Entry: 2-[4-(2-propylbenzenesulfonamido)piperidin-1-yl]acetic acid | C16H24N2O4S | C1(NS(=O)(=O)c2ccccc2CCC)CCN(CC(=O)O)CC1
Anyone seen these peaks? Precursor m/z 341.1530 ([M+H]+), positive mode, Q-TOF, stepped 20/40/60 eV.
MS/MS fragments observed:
S [> 30 %] | 142.087 [C7H12NO2+] / 341.154 [C16H25N2O4S+]
M [5–30 %] | 83.074 [C5H9N+] / 88.040 [C3H6NO2+] / 96.081 [C6H10N+] / 114.056 [C5H8NO2+]
W [≤ 5 %] | 91.055 [C7H7+] / 114.092 [C6H12NO+] / 295.149 [C15H23N2O2S+]
